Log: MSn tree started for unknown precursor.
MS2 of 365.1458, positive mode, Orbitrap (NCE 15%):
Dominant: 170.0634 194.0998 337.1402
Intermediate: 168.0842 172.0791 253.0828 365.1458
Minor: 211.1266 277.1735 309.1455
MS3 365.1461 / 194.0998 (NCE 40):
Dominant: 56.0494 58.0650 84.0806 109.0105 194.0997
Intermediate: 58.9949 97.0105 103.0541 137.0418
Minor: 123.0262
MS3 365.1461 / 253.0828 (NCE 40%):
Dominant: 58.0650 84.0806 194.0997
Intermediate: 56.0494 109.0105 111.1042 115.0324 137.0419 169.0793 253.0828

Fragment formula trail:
C17H25N4OS2+, minus C6H9N3OS gives C11H16NS+
Question: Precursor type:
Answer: [M+H]+
Question: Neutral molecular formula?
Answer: C17H24N4OS2
Question: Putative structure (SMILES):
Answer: CCCc1nnsc1C(=O)NCCN1CCC(c2cccs2)CC1
